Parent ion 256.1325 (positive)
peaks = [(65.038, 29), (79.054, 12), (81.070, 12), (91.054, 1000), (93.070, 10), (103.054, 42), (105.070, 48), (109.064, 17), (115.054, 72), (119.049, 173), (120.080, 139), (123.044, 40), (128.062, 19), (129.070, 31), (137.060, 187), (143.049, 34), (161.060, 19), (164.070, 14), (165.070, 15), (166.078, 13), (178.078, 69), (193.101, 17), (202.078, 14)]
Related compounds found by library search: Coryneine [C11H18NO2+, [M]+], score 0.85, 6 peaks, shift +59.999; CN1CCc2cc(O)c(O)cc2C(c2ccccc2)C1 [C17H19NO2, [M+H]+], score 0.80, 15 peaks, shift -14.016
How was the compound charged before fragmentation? [M+H]+
Suggest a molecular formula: C16H17NO2
Annotated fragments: 178.078 C14H10+; 137.060 C8H9O2+; 120.080 C8H10N+; 119.049 C8H7O+; 115.054 C9H7+; 105.070 C8H9+; 103.054 C8H7+; 91.054 C7H7+
Molecular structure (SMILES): Oc1cc2c(cc1O)C(c1ccccc1)CNCC2
Instrument: Orbitrap ID-X
CE: NCE 60%
